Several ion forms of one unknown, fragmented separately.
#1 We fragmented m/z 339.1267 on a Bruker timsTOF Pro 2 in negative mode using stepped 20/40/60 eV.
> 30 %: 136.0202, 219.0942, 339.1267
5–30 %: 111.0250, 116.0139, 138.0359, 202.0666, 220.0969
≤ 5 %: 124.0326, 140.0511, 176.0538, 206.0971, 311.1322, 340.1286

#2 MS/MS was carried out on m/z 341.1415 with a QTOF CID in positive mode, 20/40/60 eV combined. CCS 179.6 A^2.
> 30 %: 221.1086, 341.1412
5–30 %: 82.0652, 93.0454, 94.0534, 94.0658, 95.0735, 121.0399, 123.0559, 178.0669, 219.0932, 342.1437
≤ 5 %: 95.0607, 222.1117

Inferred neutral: 340.1340 from 339.1267 as [M-H]-; 340.1342 from 341.1415 as [M+H]+
- MolecularFormula: C18H17FN4O2
- Major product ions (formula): from the [M-H]- precursor, 219.0942 C12H12FN2O-; 140.0511 C10H6N-; 138.0359 C7H5FNO-; 136.0202 C7H3FNO-; 116.0139 C7H2NO-
- SMILES: O=C(Cc1cncnc1)N1CCC(c2noc3cc(F)ccc23)CC1
